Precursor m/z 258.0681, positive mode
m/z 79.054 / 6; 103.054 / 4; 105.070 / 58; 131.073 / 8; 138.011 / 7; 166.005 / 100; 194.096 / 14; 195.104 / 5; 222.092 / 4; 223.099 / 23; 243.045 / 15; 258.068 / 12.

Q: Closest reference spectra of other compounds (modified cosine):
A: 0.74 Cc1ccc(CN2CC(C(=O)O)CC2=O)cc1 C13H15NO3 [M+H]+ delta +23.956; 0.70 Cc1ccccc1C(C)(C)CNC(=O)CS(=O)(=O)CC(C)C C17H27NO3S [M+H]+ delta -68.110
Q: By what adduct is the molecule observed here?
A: [M+H]+
Q: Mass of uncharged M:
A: 257.0607
Q: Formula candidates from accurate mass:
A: C15H12ClNO (+0.3 ppm), C8H11F4N3S (-0.6 ppm), C7H16ClN3O3S (+2.9 ppm); 11 CHNOPSFCl formulas within 5 ppm
Q: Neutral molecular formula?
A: C15H12ClNO
Q: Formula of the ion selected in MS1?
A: C15H13ClNO+
Q: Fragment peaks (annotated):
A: 243.045 C14H10ClNO+; 223.099 C15H13NO+; 166.005 C8H5ClNO+
Q: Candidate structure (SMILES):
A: c1(Cl)ccc2c(c1)OCC(c1ccc(C)cc1)=N2
Q: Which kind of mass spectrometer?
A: Orbitrap ID-X
Q: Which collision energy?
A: NCE 45%
